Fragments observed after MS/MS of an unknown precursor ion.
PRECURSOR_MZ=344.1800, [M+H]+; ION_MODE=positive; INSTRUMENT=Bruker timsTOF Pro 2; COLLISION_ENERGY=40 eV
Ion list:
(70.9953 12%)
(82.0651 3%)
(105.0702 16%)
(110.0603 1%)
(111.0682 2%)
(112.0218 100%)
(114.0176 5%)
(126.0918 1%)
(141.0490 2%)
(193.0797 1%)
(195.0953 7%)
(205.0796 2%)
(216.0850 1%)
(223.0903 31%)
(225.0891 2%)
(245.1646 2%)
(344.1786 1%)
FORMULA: C19H25N3OS
NAME: 1-[(2-methyl-1,3-thiazol-4-yl)methyl]-N-[(2-methylphenyl)methyl]piperidine-4-carboxamide
SMILES: Cc1nc(CN2CCC(C(=O)NCc3ccccc3C)CC2)cs1
